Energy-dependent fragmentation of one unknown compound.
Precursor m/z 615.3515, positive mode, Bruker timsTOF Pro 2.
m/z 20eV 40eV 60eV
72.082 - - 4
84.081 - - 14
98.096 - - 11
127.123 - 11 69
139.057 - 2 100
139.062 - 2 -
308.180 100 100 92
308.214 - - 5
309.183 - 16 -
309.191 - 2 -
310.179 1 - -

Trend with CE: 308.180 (C16H26N3OS+) dominant early, 139.057 (C8H11S+) dominant late.
adduct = [2M+H]+
fragments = 308.180 C16H26N3OS+; 139.057 C8H11S+; 127.123 C7H15N2+; 98.096 C6H12N+; 84.081 C5H10N+
formula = C16H25N3OS
smiles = Cc1cc(C(C)NC(=O)N2CCN3CCC2CC3)c(C)s1
